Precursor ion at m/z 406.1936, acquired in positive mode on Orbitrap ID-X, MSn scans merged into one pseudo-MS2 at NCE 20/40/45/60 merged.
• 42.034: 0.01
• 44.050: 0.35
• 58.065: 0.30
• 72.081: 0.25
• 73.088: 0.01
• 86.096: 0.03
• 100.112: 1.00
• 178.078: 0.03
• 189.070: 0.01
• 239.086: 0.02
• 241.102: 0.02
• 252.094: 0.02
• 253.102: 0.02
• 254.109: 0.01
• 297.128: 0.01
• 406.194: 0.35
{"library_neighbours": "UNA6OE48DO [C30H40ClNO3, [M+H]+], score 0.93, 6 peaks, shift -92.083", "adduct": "[M+H]+", "candidate_formulas": "C18H30Cl2FN5 (+0.2 ppm), C26H28ClNO (+0.9 ppm), C24H27N3OS (-2.9 ppm), C11H26F3N9O2S (-4.7 ppm); 52 CHNOPSFCl formulas within 5 ppm", "formula": "C26H28ClNO", "fragments": "100.112 C6H14N+, 86.096 C5H12N+, 72.081 C4H10N+, 58.065 C3H8N+, 44.050 C2H6N+", "class": "Phenylpropanoids and polyketides / Stilbenes", "smiles": "c1ccccc1C(=C(Cl)c1ccccc1)c1ccc(OCCN(CC)CC)cc1", "name": "Enclomiphene"}
